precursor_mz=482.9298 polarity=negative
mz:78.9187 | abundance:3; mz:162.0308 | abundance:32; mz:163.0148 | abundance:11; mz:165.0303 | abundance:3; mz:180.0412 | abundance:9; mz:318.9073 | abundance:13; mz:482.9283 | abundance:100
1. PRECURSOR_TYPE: [M-H]-
2. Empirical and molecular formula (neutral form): C16H14Br2N4O4
3. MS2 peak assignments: 318.9073 C9H9Br2N2O-, 180.0412 C7H6N3O3-, 163.0148 C7H3N2O3-, 162.0308 C7H4N3O2-
4. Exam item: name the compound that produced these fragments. L67
5. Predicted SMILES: Cc1c(Br)cc(NCC(=O)NN=Cc2cc([N+](=O)[O-])ccc2O)cc1Br
6. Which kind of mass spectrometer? Orbitrap ID-X
7. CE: 20% (normalized)
